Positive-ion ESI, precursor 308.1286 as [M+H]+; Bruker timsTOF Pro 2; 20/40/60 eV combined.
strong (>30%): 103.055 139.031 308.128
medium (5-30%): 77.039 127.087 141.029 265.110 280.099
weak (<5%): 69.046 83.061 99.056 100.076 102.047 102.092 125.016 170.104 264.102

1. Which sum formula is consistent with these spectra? C14H18ClN5O
2. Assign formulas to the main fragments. 139.031 C8H8Cl+; 103.055 C8H7+; 77.039 C6H5+
3. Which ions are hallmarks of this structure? 125.016 = chlorobenzyl; 77.039 = phenyl
4. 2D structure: Clc1ccc(CCn2nnnc2N2CCCOCC2)cc1
